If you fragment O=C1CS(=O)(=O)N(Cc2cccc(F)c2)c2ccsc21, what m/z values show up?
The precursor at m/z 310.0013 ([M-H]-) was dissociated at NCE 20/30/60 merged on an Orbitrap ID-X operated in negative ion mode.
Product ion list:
136.9933 999 C6H3NOS-
150.0013 24 C7H4NOS-
200.9550 57 C6H3NO3S2-
246.0386 138 C13H9FNOS-
310.0010 590 C13H9FNO3S2-
